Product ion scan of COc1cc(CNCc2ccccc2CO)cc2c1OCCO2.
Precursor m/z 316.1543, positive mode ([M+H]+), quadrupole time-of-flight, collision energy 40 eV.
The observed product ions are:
77.039 5 C6H5+
91.054 3 C7H7+
120.021 3 C7H4O2+
136.052 2 C8H8O2+
151.076 6 C9H11O2+
153.055 5 C8H9O3+
161.061 4 C10H9O2+
179.071 100 C10H11O3+
